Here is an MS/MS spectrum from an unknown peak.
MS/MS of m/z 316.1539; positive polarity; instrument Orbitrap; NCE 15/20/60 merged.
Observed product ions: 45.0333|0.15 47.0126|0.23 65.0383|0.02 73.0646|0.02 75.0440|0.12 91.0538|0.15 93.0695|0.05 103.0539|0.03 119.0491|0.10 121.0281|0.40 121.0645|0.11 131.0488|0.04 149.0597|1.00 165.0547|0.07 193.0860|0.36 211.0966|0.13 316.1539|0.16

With [M+H]+ as the ion type, we get M = 316.1539 - 1.0073 = 315.1466.
Mass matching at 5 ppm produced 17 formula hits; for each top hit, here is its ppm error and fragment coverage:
C18H21NO4 -1.4 ppm, 100%
C12H22N5O3P +1.9 ppm, 96%
C11H18FN7O3 +3.5 ppm, 100%
C11H21N7O2S -3.6 ppm, 100%
Equal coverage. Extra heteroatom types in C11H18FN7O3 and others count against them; C18H21NO4 stands (-1.4 ppm, RDBE 9).
Annotated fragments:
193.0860 C11H13O3+, loss of C7H9NO
149.0597 C9H9O2+, loss of C9H13NO2
121.0281 C7H5O2+, loss of C11H17NO2
91.0538 C7H7+, loss of C11H15NO4
45.0333 C2H5O+, loss of C16H17NO3
Compound: CCOCCOc1ccccc1C(=O)Nc1ccccc1OC; Formula: C18H21NO4
